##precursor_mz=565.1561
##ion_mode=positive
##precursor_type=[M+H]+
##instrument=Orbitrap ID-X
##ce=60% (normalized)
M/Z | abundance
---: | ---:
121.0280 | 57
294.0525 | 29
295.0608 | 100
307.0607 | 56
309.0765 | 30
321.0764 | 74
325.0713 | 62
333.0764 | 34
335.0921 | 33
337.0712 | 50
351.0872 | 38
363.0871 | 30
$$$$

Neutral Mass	564.1479
Candidate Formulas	C26H30FN2O7PS (-1.3 ppm), C28H31ClFO7P (+1.5 ppm), C26H28O14 (+1.6 ppm), C19H30F6O10S (+4.3 ppm); 388 CHNOPSFCl formulas within 5 ppm
Formula	C26H28O14
Fragments	325.0713 C18H13O6+, 321.0764 C19H13O5+, 295.0608 C17H11O5+
Class	Phenylpropanoids and polyketides > Flavonoids > Flavonoid glycosides
Np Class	Shikimates and Phenylpropanoids / Flavonoids
Name	Schaftoside
Smiles	O=c1cc(-c2ccc(O)cc2)oc2c(C3OCC(O)C(O)C3O)c(O)c(C3OC(CO)C(O)C(O)C3O)c(O)c12
